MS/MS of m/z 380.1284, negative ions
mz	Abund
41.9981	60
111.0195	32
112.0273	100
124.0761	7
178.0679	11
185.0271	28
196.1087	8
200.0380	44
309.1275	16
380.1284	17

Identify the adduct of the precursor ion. [M-H]-. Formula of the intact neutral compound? C17H23N3O5S. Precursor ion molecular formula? C17H22N3O5S-. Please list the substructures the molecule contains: imide; methoxy; sulfonamide; urea; benzene ring; piperidine. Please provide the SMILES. COCc1ccccc1S(=O)(=O)N1CCC(C2(C)NC(=O)NC2=O)CC1. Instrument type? Orbitrap ID-X. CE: 45% (normalized).
